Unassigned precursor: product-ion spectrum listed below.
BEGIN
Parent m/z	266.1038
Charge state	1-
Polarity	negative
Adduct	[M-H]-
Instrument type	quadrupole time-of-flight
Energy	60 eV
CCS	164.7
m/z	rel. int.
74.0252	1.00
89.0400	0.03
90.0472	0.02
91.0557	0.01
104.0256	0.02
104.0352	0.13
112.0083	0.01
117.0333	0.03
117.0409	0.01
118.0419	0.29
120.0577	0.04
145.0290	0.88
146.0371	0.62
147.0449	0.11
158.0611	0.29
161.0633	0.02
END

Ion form [M-H]-; neutral M computed as 266.1038 + 1.0073 = 267.1111.
13 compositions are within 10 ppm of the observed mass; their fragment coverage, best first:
C7H18N5O4P +5.4 ppm, 98%
C13H17NO5 +1.5 ppm, 97%
C11H14FN5O2 -7.8 ppm, 96%
C12H18N3O2P -9.7 ppm, 95%
Result: C13H17NO5 (+1.5 ppm, RDBE 6). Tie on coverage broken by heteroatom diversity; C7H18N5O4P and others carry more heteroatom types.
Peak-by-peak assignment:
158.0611 C10H8NO-, loss of C3H8O4
146.0371 C9H6O2-, loss of C4H10NO3
145.0290 C9H5O2-, loss of C4H11NO3
118.0419 C8H6O-, loss of C5H10NO4
74.0252 C2H4NO2-, loss of C11H12O3; glycinate
Record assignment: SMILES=COc1cc(CC(=O)NC(CO)C(=O)O)ccc1C; formula=C13H17NO5
